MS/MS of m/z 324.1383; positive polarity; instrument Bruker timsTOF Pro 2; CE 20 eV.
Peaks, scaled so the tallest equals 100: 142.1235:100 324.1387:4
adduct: [M+H]+
formula: C15H21N3O3S
fragments: 142.1235 C8H16NO+
smiles: CCN(CC)C(=O)CCCNS(=O)(=O)c1ccccc1C#N
